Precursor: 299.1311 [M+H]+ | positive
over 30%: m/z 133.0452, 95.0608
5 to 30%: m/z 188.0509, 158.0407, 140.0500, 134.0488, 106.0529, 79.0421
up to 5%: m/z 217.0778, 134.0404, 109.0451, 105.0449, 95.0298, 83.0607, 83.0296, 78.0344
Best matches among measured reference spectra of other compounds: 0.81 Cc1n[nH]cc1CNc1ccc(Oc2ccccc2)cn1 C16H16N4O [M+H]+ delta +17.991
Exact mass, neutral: 298.1230
Empirical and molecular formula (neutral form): C16H15FN4O
Major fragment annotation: 140.0500 C10H6N+; 106.0529 C6H6N2+; 95.0608 C5H7N2+
Record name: 5-(4-fluorophenoxy)-N-[(1-methyl-1H-pyrazol-4-yl)methyl]pyridin-2-amine
Molecular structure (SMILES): c1cc(Oc2ccc(NCc3cnn(C)c3)nc2)ccc1F
Which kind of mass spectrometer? Bruker timsTOF Pro 2
CE: 60 eV
Collision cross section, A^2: 171.2
